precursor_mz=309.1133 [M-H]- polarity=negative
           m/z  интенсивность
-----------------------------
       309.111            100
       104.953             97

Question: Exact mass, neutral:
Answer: 310.1205
Question: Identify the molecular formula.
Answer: C19H18O4
Question: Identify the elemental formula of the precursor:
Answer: C19H17O4-
Question: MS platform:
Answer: Orbitrap ID-X
Question: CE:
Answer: NCE 20
